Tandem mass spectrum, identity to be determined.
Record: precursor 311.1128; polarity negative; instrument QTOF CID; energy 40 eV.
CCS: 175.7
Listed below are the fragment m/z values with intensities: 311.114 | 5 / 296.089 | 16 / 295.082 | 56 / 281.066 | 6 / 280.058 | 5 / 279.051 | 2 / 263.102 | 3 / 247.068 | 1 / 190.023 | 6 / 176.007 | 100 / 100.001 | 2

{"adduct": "[M-H]-", "neutral_losses": "CH3 (a methyl radical) to 296.089", "formula": "C14H15F3N4O", "smiles": "CN(C)c1cccc(C(=O)Nc2cc(C(F)(F)F)n(C)n2)c1"}
